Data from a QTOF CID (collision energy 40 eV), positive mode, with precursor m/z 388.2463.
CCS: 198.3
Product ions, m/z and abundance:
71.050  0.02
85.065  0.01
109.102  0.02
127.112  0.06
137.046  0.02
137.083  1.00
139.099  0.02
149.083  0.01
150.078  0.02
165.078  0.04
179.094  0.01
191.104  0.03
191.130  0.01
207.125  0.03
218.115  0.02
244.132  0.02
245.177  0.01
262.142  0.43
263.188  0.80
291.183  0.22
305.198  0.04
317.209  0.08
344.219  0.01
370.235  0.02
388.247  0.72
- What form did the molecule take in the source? [M+H]+
- Composition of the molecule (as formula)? C19H29N7O2
- Translate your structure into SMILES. Cc1n[nH]c(C2CN(c3nccc(NC4CCCOC4C(C)C)n3)CCO2)n1
- Give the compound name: 2-[2-(3-methyl-1H-1,2,4-triazol-5-yl)morpholin-4-yl]-N-[2-(propan-2-yl)oxan-3-yl]pyrimidin-4-amine
